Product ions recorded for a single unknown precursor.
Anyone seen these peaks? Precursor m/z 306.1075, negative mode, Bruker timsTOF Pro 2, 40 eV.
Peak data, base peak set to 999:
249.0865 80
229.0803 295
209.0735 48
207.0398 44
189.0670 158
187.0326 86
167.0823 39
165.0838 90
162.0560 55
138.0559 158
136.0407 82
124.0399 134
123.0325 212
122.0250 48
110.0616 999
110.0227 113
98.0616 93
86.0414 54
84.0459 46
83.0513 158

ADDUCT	[M-H]-
FORMULA	C12H16F3N3O3
NAME	N'1-methyl-N1-[2-oxo-1-(2,2,2-trifluoroethyl)pyrrolidin-3-yl]cyclopropane-1,1-dicarboxamide
SMILES	CNC(=O)C1(C(=O)NC2CCN(CC(F)(F)F)C2=O)CC1
